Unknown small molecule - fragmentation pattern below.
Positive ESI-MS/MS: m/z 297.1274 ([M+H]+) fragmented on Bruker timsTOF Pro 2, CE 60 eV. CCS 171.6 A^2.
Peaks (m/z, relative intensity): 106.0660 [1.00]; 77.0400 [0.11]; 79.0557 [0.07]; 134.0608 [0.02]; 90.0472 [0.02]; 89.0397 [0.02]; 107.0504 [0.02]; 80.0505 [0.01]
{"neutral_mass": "296.1195", "precursor_ion": "C14H21N2O3S+", "formula": "C14H20N2O3S", "rdbe": "6", "groups": "amide, tertiary amine, benzene ring", "smiles": "CC1CCS(=O)(=O)CCN1Cc1ccc(C(N)=O)cc1"}
